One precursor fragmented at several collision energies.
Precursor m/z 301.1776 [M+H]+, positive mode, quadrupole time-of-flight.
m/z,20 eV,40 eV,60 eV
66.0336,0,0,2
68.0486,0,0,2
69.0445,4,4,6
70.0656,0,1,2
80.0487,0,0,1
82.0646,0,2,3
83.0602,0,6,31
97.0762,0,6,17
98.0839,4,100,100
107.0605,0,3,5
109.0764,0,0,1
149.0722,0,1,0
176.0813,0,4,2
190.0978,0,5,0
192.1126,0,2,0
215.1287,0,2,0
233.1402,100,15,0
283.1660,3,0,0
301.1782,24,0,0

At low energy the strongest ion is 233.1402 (C12H17N4O+), but at high energy 98.0839 (C5H10N2+) outgrows it.
Fragments: 233.1402 C12H17N4O+, 98.0839 C5H10N2+, 97.0762 C5H9N2+, 83.0602 C4H7N2+
Formula: C15H20N6O
Name: 4-[3-(1H-imidazol-2-yl)-4-methylpiperazine-1-carbonyl]-2,6-dimethylpyrimidine
Smiles: CN1CCN(C(=O)c2cc(C)nc(C)n2)CC1c1ncc[nH]1
